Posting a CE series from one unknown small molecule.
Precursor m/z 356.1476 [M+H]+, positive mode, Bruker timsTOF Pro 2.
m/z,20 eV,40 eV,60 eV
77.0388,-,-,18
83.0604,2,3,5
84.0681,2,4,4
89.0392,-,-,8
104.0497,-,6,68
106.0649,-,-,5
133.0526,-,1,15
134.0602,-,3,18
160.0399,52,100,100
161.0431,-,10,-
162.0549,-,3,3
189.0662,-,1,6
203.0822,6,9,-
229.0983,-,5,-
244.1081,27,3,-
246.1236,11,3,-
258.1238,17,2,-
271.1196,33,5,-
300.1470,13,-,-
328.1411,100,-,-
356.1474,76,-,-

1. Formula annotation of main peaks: 258.1238 C14H16N3O2+, 246.1236 C13H16N3O2+, 244.1081 C13H14N3O2+, 160.0399 C9H6NO2+, 134.0602 C8H8NO+, 104.0497 C7H6N+
2. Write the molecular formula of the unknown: C16H17N7O3
3. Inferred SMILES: n1cn(CC(=O)N2CCN(C(=O)c3cc4nc(C)ccc4o3)CC2)nn1
